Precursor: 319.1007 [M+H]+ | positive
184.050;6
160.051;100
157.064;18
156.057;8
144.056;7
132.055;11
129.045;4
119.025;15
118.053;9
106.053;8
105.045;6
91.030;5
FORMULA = C15H12F2N4O2
FRAGMENTS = 160.051 C8H6N3O+, 132.055 C7H6N3+, 118.053 C7H6N2+, 106.053 C6H6N2+, 105.045 C6H5N2+
GROUPS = amide; pyridine; imidazole
SMILES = O=C(Nc1cccc2nccn12)c1oc(C2CC2)nc1C(F)F
INSTRUMENT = Bruker timsTOF Pro 2
COLLISION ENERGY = 60 eV
CCS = 173.2
